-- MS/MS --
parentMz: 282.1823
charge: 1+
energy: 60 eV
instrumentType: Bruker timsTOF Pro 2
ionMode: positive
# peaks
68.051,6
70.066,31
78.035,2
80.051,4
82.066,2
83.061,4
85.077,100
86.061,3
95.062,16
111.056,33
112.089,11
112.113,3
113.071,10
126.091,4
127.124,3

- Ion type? [M+H]+
- What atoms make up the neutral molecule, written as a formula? C14H23N3O3
- Which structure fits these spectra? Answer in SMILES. CC(C)N1CCCC(n2nc(C(C)(C)C)oc2=O)C1=O
